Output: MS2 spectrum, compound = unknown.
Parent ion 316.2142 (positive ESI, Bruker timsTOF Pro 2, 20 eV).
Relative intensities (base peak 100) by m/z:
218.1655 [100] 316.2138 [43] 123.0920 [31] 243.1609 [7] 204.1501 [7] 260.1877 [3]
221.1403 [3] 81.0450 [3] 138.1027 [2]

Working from [M+H]+: M = 316.2142 - 1.0073 = 315.2069 Da.
Formula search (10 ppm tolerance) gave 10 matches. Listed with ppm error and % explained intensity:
C14H26FN5O2 -0.4 ppm, 23%
C15H30N3O2P -2.0 ppm, 31%
C16H30ClN3O -2.6 ppm, 31%
C17H25N5O +3.2 ppm, 100%
Record: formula C17H25N5O; mass accuracy +3.2 ppm; RDBE 8; chosen by fragment support.
Explaining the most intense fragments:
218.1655 C13H20N3+, loss of C4H6N2O
204.1501 C12H18N3+, loss of C5H8N2O
123.0920 C7H11N2+, loss of C10H15N3O
Bond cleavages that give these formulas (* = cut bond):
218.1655 *C12CCC1CCN2Cc1ccn(C(C)C)n1
123.0920 *Cc1ccn(C(C)C)n1
Final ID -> CCc1nnc(C23CCC2CCN3Cc2ccn(C(C)C)n2)o1 | C17H25N5O
